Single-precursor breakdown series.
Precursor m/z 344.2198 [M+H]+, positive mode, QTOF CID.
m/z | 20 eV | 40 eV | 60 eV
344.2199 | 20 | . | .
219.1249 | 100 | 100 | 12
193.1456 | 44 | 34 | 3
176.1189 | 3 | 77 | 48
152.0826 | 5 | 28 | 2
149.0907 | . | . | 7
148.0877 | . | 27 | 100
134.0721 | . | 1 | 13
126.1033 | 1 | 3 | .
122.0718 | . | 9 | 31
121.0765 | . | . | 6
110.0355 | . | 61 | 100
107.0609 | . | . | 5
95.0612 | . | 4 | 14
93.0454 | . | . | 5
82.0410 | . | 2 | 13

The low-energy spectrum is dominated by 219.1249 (C11H15N4O+), the high-energy spectrum by 148.0877 (C8H10N3+).
Q: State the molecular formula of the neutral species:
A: C17H25N7O
Q: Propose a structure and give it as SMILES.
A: Cc1ccc(N2CCCC(NC(=O)Nc3ccn(C(C)C)n3)C2)nn1
